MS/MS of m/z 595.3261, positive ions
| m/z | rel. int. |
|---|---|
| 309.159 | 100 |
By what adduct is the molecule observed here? [2M+Na]+
Deduce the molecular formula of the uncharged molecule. C17H22N2O2
Instrument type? Bruker timsTOF Pro 2
Energy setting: stepped 20/40/60 eV
CCS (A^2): 248.5
